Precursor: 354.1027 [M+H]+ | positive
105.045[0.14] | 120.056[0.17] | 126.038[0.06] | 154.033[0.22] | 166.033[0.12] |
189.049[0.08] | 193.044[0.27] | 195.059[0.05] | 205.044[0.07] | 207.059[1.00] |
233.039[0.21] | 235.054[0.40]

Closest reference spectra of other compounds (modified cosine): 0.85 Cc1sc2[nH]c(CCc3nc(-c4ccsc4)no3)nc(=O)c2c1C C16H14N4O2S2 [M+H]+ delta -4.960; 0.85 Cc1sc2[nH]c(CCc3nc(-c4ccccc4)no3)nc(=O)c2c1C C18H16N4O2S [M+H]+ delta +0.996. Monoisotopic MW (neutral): 353.0946. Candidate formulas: C15H9F2N9 (+1.5 ppm), C17H15N5O2S (+2.2 ppm), C24H16ClN (-4.8 ppm), C12H23Cl2F2NO4 (-5.1 ppm), C13H18ClF6NO (-7.6 ppm); 101 CHNOPSFCl formulas within 10 ppm. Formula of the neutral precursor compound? C17H15N5O2S. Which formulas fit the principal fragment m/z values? 207.059 C10H11N2OS+; 193.044 C9H9N2OS+; 120.056 C6H6N3+. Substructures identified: pyridine; thiophene; pyrimidine. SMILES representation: Cc1sc2[nH]c(CCc3nc(-c4ccccn4)no3)nc(=O)c2c1C. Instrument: Bruker timsTOF Pro 2. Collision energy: 40 eV. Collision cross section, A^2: 177.4.
